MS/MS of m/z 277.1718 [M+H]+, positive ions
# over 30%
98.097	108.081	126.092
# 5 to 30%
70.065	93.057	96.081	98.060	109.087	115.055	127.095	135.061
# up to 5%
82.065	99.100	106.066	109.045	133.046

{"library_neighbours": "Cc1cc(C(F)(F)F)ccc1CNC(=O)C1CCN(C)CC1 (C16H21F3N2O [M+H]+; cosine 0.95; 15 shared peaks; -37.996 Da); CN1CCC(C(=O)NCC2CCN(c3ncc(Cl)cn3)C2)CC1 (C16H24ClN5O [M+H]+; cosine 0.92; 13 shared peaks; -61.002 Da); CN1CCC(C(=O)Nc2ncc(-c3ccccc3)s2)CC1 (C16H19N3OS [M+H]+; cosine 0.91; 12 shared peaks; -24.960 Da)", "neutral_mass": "276.1638", "formula": "C16H21FN2O", "fragments": "126.092 C7H12NO+; 108.081 C7H10N+; 98.097 C6H12N+", "diagnostic_ions": "109.045 = fluorobenzyl", "groups": "amide; tertiary amine; benzene ring; piperidine; aryl fluoride", "smiles": "CN1CCC(C(=O)NC2CC2c2cccc(F)c2)CC1", "instrument": "Bruker timsTOF Pro 2", "collision_energy": "40 eV", "ccs": "171.5"}
